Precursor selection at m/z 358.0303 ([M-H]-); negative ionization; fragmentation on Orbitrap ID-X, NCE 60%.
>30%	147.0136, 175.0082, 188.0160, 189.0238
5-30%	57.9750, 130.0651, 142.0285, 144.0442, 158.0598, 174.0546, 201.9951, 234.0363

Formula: C18H14ClNO3S
Precursor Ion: C18H13ClNO3S-
Groups: ester, ketone, methoxy, thioether, benzene ring, aryl chloride
Smiles: COC(=O)C1C(=O)c2ccccc2N=C1SCc1ccccc1Cl
